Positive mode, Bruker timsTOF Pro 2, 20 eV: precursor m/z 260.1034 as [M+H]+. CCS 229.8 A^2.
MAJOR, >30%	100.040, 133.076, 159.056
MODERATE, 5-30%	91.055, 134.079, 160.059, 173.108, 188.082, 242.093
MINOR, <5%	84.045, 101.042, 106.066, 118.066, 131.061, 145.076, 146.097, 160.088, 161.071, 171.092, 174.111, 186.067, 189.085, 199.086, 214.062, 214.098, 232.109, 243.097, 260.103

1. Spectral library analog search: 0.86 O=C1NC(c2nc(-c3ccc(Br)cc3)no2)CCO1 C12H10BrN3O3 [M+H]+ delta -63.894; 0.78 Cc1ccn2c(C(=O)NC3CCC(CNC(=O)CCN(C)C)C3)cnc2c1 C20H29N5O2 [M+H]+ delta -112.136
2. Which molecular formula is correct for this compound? C13H13N3O3
3. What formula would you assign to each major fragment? 242.093 C13H12N3O2+; 188.082 C10H10N3O+; 159.056 C9H7N2O+; 133.076 C8H9N2+; 100.040 C4H6NO2+
4. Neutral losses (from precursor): H2O (water) to 242.093
5. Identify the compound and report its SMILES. Cc1ccc(-c2noc(C3CCOC(=O)N3)n2)cc1
